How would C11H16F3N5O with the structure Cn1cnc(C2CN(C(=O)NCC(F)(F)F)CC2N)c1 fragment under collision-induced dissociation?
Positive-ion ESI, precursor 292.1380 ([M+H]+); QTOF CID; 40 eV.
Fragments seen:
**BIG PEAKS [over 30%]** 109.0767; 150.1029 [C8H12N3+]; 167.1303
**MID-SIZE PEAKS [5 to 30%]** 83.0620 [C4H7N2+]; 95.0628; 121.0762 [C7H9N2+]; 123.0924; 124.0871 [C6H10N3+]; 133.0754 [C8H9N2+]; 148.0851 [C8H10N3+]; 150.0667 [C7H8N3O+]
**SMALL PEAKS [up to 5%]** 93.0472; 94.0652 [C6H8N+]; 95.0597 [C5H7N2+]; 107.0615; 193.1047
